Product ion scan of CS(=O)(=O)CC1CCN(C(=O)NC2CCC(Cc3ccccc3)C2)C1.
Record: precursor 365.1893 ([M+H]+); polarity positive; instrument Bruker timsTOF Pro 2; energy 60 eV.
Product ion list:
strong (>30%): 84.0815 [C5H10N+] 164.0745 [C6H14NO2S+] 91.0546 [C7H7+]
medium (5-30%): 82.0656 [C5H8N+] 67.0548 [C5H7+] 100.0763 [C5H10NO+]
weak (<5%): 81.0009 [CH5O2S+] 117.0702 [C9H9+] 110.0600 [C6H8NO+] 115.0550 [C9H7+] 81.0706 [C6H9+] 65.0393 [C5H5+] 83.0496 [C5H7O+] 79.0550 [C6H7+]
